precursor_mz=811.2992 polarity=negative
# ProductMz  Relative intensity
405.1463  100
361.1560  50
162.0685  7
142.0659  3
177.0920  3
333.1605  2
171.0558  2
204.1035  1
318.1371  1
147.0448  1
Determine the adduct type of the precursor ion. [2M-H]-. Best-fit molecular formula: C23H22N2O5. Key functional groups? carboxylic acid, amide, methoxy, benzene ring, pyridine. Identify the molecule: 2-[6,7-dimethoxy-2-(quinoline-2-carbonyl)-1,2,3,4-tetrahydroisoquinolin-1-yl]acetic acid. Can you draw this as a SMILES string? COc1cc2c(cc1OC)C(CC(=O)O)N(C(=O)c1ccc3ccccc3n1)CC2. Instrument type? Bruker timsTOF Pro 2. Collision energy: 20/40/60 eV combined. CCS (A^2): 268.2.
